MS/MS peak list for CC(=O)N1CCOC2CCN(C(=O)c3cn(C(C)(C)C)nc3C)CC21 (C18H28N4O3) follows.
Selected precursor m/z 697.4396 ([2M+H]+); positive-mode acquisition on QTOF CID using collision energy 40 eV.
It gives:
major, >30%	293.160; 349.223
moderate, 5-30%	165.104; 185.128; 211.108
CCS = 251.7
